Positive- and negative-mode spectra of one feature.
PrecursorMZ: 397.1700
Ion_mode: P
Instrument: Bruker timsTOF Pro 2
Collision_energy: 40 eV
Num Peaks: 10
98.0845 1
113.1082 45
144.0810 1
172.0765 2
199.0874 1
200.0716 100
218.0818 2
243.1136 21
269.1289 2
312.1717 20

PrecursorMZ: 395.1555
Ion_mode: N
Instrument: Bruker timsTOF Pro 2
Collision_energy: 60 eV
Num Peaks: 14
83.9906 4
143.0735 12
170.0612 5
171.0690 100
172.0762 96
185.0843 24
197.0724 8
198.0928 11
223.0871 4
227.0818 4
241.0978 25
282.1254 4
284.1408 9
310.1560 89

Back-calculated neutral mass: 396.1627 from 397.1700 as [M+H]+; 396.1628 from 395.1555 as [M-H]-.
Formula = C21H24N4O2S
Fragments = from the [M-H]- precursor, 310.1560 C18H20N3O2-; 284.1408 C16H18N3O2-; 241.0978 C14H13N2O2-; 172.0762 C11H10NO-; 143.0735 C10H9N-
Smiles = Cc1cc(C)c2ncc(C(=O)N3CCN(C(C)c4nccs4)CC3)c(O)c2c1
